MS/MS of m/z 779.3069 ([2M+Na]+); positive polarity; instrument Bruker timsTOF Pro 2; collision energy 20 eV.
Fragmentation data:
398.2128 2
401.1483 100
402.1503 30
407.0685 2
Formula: C22H22N2O4
Fragments: 401.1483 C22H22N2NaO4+
